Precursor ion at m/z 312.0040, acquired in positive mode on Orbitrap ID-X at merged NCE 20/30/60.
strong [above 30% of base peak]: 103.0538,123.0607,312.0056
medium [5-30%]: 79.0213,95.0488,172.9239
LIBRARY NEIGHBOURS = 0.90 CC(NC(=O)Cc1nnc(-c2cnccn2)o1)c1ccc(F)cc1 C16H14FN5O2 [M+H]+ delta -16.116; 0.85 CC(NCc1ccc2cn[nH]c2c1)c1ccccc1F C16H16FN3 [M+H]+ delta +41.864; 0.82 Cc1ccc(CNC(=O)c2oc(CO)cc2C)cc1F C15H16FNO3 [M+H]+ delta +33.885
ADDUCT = [M+H]+
FORMULA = C13H11BrFNO2
PRECURSOR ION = C13H12BrFNO2+
FRAGMENTS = 172.9239 C5H2BrO2+; 123.0607 C8H8F+
SMILES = c1(C(=O)NCCc2ccc(F)cc2)ccc(Br)o1
